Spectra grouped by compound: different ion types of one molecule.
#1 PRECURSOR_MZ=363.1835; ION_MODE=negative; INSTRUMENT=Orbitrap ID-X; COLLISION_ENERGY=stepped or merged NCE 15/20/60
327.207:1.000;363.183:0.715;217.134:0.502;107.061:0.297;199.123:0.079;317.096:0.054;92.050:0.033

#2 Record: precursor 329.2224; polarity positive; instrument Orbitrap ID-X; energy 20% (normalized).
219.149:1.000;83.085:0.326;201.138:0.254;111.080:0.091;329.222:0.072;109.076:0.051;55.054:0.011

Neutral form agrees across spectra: 328.2141 from 363.1835 as [M+Cl]-; 328.2151 from 329.2224 as [M+H]+.
Formula	C20H28N2O2
Fragments	from the [M+Cl]- precursor, 327.207 C20H27N2O2-; 217.134 C13H17N2O-; 199.123 C13H15N2-; 107.061 C6H7N2-; 92.050 C6H6N-
Smiles	O=C(Nc1ccccc1NC(=O)C1CCCCC1)C1CCCCC1
